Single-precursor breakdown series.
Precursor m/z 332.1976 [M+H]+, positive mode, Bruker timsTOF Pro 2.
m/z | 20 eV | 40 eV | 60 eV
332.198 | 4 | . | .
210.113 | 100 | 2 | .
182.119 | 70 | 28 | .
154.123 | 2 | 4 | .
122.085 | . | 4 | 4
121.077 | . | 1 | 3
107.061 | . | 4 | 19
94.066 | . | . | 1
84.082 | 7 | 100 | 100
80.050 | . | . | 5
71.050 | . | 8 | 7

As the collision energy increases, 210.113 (C11H16NO3+) gives way to 84.082 (C5H10N+) as the dominant ion.
{"fragments": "210.113 C11H16NO3+; 182.119 C10H16NO2+; 107.061 C6H7N2+; 84.082 C5H10N+", "formula": "C18H25N3O3", "smiles": "CN(Cc1ccncc1)C(=O)C1CCCCN1C(=O)C1CCCO1"}
